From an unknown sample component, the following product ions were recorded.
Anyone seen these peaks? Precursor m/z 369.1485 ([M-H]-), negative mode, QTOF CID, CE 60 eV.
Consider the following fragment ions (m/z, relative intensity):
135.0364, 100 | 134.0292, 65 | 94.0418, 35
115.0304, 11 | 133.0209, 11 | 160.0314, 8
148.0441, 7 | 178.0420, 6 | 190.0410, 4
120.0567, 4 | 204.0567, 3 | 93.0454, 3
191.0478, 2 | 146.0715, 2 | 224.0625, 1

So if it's [M-H]-, the molecule itself is 369.1485 + 1.0073 = 370.1558 Da.
Taking C18H19FN6O2 from the 86 candidates at 10 ppm (+1.1 ppm error, RDBE 12).
Working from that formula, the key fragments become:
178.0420 C8H5FN3O-, loss of C10H13N3O
160.0314 C8H3FN3-, loss of C10H15N3O2
135.0364 C7H4FN2-, loss of C11H14N4O2
134.0292 C7H3FN2-, loss of C11H15N4O2
133.0209 C7H2FN2-, loss of C11H16N4O2
120.0567 C6H6N3-, loss of C12H12FN3O2
115.0304 C7H3N2-, loss of C11H15FN4O2
Fragmentation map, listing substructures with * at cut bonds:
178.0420 *NC(=O)c1cc(F)cc2[nH]cnc12
135.0364 *c1cc(F)cc2[nH]cnc12
134.0292 *c1cc(F)cc2[nH]cnc12
133.0209 *c1cc(F)cc2[nH]cnc12
So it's COC1CC(CNC(=O)c2cc(F)cc3[nH]cnc23)N(c2ccncn2)C1, which fits C18H19FN6O2.
